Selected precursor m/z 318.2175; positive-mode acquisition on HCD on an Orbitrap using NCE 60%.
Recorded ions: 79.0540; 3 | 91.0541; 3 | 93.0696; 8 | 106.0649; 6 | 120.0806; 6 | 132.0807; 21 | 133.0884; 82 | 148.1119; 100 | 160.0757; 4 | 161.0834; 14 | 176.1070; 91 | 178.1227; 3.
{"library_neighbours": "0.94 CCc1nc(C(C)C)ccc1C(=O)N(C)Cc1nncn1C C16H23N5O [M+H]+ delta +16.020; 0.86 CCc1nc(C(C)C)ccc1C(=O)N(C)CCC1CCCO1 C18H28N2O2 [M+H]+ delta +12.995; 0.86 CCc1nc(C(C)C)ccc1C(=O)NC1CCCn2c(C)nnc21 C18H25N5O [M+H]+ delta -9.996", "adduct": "[M+H]+", "formula": "C18H27N3O2", "fragments": "176.1070 C11H14NO+, 148.1119 C10H14N+, 133.0884 C9H11N+", "smiles": "CCc1nc(C(C)C)ccc1C(=O)N1CCCN(C(C)=O)CC1"}
